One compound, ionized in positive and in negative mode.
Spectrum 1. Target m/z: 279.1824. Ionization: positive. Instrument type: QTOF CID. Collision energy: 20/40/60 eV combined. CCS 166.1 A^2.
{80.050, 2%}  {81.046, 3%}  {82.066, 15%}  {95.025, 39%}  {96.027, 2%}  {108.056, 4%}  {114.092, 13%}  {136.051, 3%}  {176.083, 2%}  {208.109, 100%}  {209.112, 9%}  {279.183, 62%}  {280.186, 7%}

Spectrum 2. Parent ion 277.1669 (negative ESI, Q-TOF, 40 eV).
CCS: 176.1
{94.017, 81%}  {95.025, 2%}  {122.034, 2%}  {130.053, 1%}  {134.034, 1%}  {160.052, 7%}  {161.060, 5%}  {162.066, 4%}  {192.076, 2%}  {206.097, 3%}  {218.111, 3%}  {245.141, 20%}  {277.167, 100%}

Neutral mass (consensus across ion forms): 278.1751 from 279.1824 as [M+H]+; 278.1742 from 277.1669 as [M-H]-
- Elemental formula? C14H22N4O2
- Main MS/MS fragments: from the [M-H]- precursor, 245.141 C13H17N4O-, 162.066 C8H8N3O-, 160.052 C8H6N3O-, 94.017 C4H2N2O-
- Top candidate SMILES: COC1CC(CN2CCCC2)N(C(=O)c2cn[nH]c2)C1
- State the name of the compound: 4-[(2S,4S)-4-methoxy-2-[(pyrrolidin-1-yl)methyl]pyrrolidine-1-carbonyl]-1H-pyrazole
